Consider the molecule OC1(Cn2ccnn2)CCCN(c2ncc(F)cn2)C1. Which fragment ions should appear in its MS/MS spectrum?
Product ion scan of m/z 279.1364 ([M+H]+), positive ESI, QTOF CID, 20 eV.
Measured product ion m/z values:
+, up to 5%: [164.0627 152.0623 140.0629 114.0469 97.0658]
++, 5 to 30%: [261.1272 210.1043 126.0468]
+++, over 30%: [279.1376 192.0942 180.0939]
Collision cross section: 154.3
